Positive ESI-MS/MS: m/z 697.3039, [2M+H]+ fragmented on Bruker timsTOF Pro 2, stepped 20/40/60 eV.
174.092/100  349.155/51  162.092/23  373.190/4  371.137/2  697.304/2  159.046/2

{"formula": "C21H20N2O3", "precursor_ion": "C42H41N4O6+", "smiles": "c12ccccc1C=C(C(=O)NCc1ccc(N3CCCC3=O)cc1)CO2", "name": "N-{[4-(2-oxopyrrolidin-1-yl)phenyl]methyl}-2H-chromene-3-carboxamide"}
